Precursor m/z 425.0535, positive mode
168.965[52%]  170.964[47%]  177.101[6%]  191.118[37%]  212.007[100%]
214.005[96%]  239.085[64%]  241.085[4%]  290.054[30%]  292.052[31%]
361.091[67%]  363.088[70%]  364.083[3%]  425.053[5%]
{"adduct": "[M+H]+", "neutral_mass": "424.0456", "formula": "C18H21BrN2O3S", "smiles": "Brc1cccc(CS(=O)(=O)N(C)CC(=O)Nc2c(C)cccc2C)c1", "instrument": "Bruker timsTOF Pro 2", "collision_energy": "20 eV", "ccs": "184.7"}
